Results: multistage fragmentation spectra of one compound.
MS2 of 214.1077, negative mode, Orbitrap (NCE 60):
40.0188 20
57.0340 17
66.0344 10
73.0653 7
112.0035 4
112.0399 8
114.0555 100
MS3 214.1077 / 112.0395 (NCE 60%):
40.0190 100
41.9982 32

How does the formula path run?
C10H16NO4-, minus C5H10O2 gives C5H6NO2-
adduct	[M-H]-
formula	C10H17NO4
class	Amino acids, peptides, and analogues
name	N-Boc-D-proline
smiles	CC(C)(C)OC(=O)N1CCCC1C(=O)O
